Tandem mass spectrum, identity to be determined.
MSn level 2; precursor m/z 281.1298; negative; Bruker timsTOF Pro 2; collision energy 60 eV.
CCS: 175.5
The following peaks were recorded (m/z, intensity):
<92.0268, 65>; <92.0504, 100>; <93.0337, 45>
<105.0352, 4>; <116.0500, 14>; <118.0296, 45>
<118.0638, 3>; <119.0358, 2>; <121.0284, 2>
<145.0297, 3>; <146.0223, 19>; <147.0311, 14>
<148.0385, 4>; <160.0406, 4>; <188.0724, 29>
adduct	[M-H]-
formula	C17H18N2O2
smiles	O=C(c1cccc(O)c1)N1CCC(Nc2ccccc2)C1
name	3-[3-(phenylamino)pyrrolidine-1-carbonyl]phenol
